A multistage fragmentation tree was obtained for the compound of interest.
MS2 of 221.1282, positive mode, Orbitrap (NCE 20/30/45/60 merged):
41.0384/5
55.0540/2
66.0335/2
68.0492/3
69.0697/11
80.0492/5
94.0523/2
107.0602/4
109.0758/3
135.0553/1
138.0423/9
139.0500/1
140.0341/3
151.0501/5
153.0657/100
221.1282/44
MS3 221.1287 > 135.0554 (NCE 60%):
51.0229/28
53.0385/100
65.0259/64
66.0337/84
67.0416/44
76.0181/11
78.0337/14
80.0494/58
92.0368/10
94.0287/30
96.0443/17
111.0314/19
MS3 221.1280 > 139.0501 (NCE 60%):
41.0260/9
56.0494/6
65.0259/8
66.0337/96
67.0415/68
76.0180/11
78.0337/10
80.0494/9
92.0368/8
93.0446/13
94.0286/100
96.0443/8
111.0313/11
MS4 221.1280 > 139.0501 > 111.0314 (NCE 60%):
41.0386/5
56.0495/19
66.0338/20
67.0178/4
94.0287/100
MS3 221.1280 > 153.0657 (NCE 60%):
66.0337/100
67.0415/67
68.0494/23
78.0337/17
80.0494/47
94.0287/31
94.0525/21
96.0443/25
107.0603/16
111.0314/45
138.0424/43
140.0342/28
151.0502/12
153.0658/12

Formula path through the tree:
C12H17N2O2+ -(C5H10O)-> C7H7N2O+
C12H17N2O2+ -(C6H10)-> C6H7N2O2+ -(CH2N)-> C5H5NO2+
C12H17N2O2+ -(C5H8)-> C7H9N2O2+
Adduct: [M+H]+
Formula: C12H16N2O2
Smiles: c1cc(C(=O)O)cc(N(C)C2CCCC2)n1
Name: 2-[cyclopentyl(methyl)amino]pyridine-4-carboxylic acid
